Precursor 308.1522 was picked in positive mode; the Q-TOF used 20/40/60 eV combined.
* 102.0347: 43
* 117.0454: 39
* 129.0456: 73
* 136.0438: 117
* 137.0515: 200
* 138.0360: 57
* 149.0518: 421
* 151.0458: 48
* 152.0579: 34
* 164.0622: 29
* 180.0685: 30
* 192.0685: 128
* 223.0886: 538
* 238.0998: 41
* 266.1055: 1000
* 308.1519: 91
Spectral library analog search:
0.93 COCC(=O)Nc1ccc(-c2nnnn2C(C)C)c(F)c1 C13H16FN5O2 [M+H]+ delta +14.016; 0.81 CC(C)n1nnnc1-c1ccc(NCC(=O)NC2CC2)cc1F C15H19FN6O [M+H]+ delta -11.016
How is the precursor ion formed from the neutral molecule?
[M+H]+
Molecular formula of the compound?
C14H18FN5O2
Which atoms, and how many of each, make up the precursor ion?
C14H19FN5O2+
Compound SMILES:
C(C)OCC(=O)Nc1ccc(-c2nnnn2C(C)C)c(F)c1
